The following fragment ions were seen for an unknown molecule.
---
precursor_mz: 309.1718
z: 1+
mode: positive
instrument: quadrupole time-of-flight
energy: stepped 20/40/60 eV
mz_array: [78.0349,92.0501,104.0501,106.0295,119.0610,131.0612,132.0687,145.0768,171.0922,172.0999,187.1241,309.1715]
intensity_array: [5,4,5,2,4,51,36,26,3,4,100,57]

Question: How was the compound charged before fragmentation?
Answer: [M+H]+
Question: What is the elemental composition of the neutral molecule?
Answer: C18H20N4O
Question: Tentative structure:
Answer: CC(C)CC(NC(=O)c1ccccn1)c1nc2ccccc2[nH]1
